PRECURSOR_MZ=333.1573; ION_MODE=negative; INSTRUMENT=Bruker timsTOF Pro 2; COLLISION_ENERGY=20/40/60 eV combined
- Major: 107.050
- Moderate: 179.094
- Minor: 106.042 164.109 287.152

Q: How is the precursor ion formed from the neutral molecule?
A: [M+HCOO]-
Q: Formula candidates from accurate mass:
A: C15H20N4O2 (+1.6 ppm), C10H21ClN8 (+4.6 ppm), C14H25ClN2O2 (-4.7 ppm); 14 CHNOPSFCl formulas within 10 ppm
Q: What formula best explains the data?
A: C15H20N4O2
Q: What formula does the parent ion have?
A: C16H21N4O4-
Q: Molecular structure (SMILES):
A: c1(C)ccccc1OC(C)CNC(=O)Nc1cnn(C)c1
Q: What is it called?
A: 3-(1-methyl-1H-pyrazol-4-yl)-1-[2-(2-methylphenoxy)propyl]urea
